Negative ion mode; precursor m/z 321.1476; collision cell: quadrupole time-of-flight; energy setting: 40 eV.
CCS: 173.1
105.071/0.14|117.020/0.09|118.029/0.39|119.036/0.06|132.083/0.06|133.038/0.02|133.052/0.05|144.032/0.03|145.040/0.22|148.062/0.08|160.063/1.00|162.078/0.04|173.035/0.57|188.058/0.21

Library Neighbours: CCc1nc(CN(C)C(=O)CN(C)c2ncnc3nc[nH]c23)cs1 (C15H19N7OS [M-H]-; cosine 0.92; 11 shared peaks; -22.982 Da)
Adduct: [M-H]-
Formula: C17H18N6O
Fragments: 188.058 C8H6N5O-, 173.035 C7H3N5O-, 160.063 C7H6N5-, 148.062 C6H6N5-, 132.083 C9H10N-, 119.036 C5H3N4-, 117.020 C5HN4-, 105.071 C8H9-
Name: N-({bicyclo[4.2.0]octa-1,3,5-trien-7-yl}methyl)-2-[methyl(7H-purin-6-yl)amino]acetamide
Smiles: N(C)(CC(=O)NCC1Cc2ccccc21)c1ncnc2nc[nH]c12
